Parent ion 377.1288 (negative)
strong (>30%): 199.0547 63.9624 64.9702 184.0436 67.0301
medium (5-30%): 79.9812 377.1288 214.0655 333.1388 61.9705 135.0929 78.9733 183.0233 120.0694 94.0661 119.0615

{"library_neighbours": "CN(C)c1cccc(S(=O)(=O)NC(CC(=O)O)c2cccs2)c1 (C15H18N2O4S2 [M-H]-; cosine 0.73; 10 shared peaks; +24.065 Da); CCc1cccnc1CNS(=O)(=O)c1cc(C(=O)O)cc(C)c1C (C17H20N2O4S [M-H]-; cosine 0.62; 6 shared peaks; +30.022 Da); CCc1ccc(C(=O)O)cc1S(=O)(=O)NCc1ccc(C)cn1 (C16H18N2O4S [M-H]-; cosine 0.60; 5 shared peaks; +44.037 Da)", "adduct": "[M-H]-", "neutral_mass": "378.1362", "candidate_formulas": "C17H22N4O4S (-0.3 ppm), C14H29ClFO6P (-3.6 ppm), C17H25ClF2N2OS (+4.4 ppm); 65 CHNOPSFCl formulas within 5 ppm", "formula": "C17H22N4O4S", "precursor_ion": "C17H21N4O4S-", "fragments": "199.0547 C8H11N2O2S-, 64.9702 HO2S-, 63.9624 O2S-", "groups": "carboxylic acid, aniline nitrogen, sulfonamide, benzene ring, piperidine, pyrazole", "smiles": "CN(C)c1cccc(S(=O)(=O)N2CCCC(n3cc(C(=O)O)cn3)C2)c1", "instrument": "Orbitrap ID-X, MSn scans merged into one pseudo-MS2", "collision_energy": "stepped or merged NCE 20/30/40/60"}
